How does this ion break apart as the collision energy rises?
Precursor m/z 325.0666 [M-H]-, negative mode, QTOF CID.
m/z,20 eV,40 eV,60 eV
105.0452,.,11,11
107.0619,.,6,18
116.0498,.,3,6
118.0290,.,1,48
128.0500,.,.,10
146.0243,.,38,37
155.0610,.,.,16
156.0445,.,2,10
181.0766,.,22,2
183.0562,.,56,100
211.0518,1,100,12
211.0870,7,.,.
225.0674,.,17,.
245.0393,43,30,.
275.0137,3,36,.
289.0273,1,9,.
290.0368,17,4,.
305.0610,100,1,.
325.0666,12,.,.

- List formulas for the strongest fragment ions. 305.0610 C14H13N2O4S-; 290.0368 C13H10N2O4S-; 275.0137 C12H7N2O4S-; 245.0393 C12H9N2O2S-; 107.0619 C6H7N2-; 105.0452 C6H5N2-
- Candidate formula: C14H15FN2O4S
- Annotated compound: 2-fluoro-4,5-dimethoxy-N-(4-methylpyridin-2-yl)benzene-1-sulfonamide
- Proposed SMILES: COc1cc(F)c(S(=O)(=O)Nc2cc(C)ccn2)cc1OC
